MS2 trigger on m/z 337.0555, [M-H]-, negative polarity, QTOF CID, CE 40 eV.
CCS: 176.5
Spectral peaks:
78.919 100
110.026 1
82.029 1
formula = C15H19BrN2O2
groups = amide; lactam; benzene ring; aryl bromide
smiles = CC(C)(CNC(=O)C1CNC(=O)C1)c1cccc(Br)c1
